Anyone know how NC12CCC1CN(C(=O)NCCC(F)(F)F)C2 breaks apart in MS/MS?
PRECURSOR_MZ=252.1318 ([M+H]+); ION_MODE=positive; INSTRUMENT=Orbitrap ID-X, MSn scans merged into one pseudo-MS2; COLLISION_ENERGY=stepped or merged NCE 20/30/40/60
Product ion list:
m/z, Rel. Int. %, annotation
42.0338, 13, C2H4N+
55.0541, 15, C4H7+
56.0129, 3, C2H2NO+
67.0541, 5, C5H7+
68.0493, 18, C4H6N+
69.0446, 4, C3H5N2+
69.0697, 5, C5H9+
70.0286, 11, C3H4NO+
79.0540, 28, C6H7+
80.0494, 7, C5H6N+
81.0571, 13, C5H7N+
85.0394, 11, C3H5N2O+
94.0650, 20, C6H8N+
95.0490, 9, 
96.0806, 72, C6H10N+
97.0395, 71, C4H5N2O+
113.1071, 26, C6H13N2+
139.0865, 100, C7H11N2O+
235.1056, 13, C10H14F3N2O+
252.1323, 45, C10H17F3N3O+
